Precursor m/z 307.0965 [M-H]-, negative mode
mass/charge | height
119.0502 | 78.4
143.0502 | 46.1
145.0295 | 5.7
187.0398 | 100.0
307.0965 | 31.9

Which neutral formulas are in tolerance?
C20H17FS (+0.9 ppm), C6H19Cl2FN8O (-1.7 ppm), C19H16O4 (-3.5 ppm), C8H17F4N4O2P (+4.1 ppm); 28 CHNOPSFCl formulas within 5 ppm
Based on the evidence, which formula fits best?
C19H16O4
What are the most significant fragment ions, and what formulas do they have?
187.0398 C11H7O3-, 143.0502 C10H7O-, 119.0502 C8H7O-
What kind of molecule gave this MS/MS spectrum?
Diarylheptanoids / Linear diarylheptanoids
Contained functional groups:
ketone; phenol; benzene ring
Annotation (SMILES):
O=C(C=Cc1ccc(O)cc1)CC(=O)C=Cc1ccc(O)cc1
Give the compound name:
Bisdemethoxycurcumin
Where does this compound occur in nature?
Curcuma longa, Curcuma zedoaria and 8 more
MS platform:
Orbitrap ID-X
Energy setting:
NCE 15
